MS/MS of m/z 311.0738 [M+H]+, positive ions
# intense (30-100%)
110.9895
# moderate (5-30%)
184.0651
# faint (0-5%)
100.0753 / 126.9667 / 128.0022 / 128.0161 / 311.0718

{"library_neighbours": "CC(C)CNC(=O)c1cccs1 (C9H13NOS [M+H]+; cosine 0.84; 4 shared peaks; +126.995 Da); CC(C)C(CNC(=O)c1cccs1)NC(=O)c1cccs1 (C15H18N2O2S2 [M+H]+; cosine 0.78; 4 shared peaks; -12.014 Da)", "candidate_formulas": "C10H15F5O3S (+1.0 ppm), C11H14N6OS2 (-1.7 ppm), C12H15N4O2PS (+3.8 ppm); 36 CHNOPSFCl formulas within 5 ppm", "formula": "C11H14N6OS2", "fragments": "184.0651 C6H10N5S+, 128.0161 C5H6NOS+, 110.9895 C5H3OS+", "groups": "amide; thiophene", "smiles": "CCCCn1nnc(NC(=S)NC(=O)c2cccs2)n1", "instrument": "Orbitrap ID-X", "collision_energy": "20% (normalized)"}
